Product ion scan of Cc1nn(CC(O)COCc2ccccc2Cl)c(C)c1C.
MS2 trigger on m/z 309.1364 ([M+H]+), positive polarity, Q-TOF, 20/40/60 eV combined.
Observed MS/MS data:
309.137   41% C16H22ClN2O2+; 183.114   2% C9H15N2O2+; 167.118   16% C9H15N2O+; 125.016   100% C7H6Cl+; 123.092   4% C7H11N2+; 99.000   5%; 90.047   3% C7H6+; 89.039   9% C7H5+
CCS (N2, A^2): 168.3
